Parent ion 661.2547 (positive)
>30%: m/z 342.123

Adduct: [2M+Na]+
Neutral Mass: 319.1321
Formula: C19H17N3O2
Precursor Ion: C38H34N6NaO4+
Rdbe: 13
Instrument: Bruker timsTOF Pro 2
Collision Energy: 20 eV
Ccs: 257.0
